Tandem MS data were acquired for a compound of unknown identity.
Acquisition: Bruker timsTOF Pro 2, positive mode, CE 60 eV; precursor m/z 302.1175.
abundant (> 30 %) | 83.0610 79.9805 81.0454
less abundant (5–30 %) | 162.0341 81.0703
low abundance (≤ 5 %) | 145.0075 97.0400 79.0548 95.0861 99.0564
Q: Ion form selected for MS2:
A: [M+H]+
Q: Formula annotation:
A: C12H19N3O4S
Q: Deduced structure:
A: C(C(=O)O)C1(NS(=O)(=O)c2ccnn2C)CCCCC1
